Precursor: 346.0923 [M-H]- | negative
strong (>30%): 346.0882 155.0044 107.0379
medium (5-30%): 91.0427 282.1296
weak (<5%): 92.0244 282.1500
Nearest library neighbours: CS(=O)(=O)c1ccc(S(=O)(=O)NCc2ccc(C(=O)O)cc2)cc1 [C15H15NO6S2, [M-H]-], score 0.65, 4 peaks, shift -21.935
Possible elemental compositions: C13H22ClN5S2 (-2.7 ppm), C13H21N3O4S2 (+6.4 ppm), C10H17ClF3N5O3 (+6.8 ppm), C14H14FN7OS (+9.0 ppm); 83 CHNOPSFCl formulas within 10 ppm
Formula: C13H21N3O4S2
Formula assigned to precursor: C13H20N3O4S2-
Fragmentation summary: 155.0044 C6H5NO2S-
Structure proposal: c1(S(=O)(=O)N2CCC(CN(C)C)C2)ccc(S(N)(=O)=O)cc1
Compound: 4-({3-[(dimethylamino)methyl]pyrrolidin-1-yl}sulfonyl)benzene-1-sulfonamide
MS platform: Bruker timsTOF Pro 2
CE: stepped 20/40/60 eV
CCS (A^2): 182.1
